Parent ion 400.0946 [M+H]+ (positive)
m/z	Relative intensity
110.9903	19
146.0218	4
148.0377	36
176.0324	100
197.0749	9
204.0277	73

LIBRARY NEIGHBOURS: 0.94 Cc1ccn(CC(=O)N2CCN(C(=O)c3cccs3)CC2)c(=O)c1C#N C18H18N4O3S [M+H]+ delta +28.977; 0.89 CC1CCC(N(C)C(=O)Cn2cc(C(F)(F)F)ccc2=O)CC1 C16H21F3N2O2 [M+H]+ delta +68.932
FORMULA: C17H16F3N3O3S
FRAGMENTS: 176.0324 C7H5F3NO+; 148.0377 C6H5F3N+; 110.9903 C5H3OS+
GROUPS: amide; pyridine; piperazine; thiophene; trifluoromethyl
SMILES: O=C(Cn1cc(C(F)(F)F)ccc1=O)N1CCN(C(=O)c2cccs2)CC1
INSTRUMENT: Bruker timsTOF Pro 2
COLLISION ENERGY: 40 eV
CCS: 179.2
